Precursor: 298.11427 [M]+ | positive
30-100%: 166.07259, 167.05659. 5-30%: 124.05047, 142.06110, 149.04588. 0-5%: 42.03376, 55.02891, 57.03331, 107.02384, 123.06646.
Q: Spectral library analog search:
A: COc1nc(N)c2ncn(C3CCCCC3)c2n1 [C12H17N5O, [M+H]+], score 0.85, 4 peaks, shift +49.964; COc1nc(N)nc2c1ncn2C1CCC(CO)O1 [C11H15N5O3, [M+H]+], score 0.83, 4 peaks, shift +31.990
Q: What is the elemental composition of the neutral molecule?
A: C11H16N5O5+
Q: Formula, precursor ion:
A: C11H16N5O5+
Q: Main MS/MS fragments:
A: 166.07259 C6H8N5O+, 149.04588 C6H5N4O+
Q: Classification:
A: Purine nucleosides
Q: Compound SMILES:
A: Cn1c[n+](C2OC(CO)C(O)C2O)c2[nH]c(N)nc(=O)c21
Q: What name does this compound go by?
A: 2-amino-9-[(2R,3R,4S,5R)-3,4-dihydroxy-5-(hydroxymethyl)oxolan-2-yl]-7-methyl-6-oxo-1H-purin-7-ium-1-ide
Q: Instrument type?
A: Orbitrap ID-X
Q: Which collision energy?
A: NCE 60
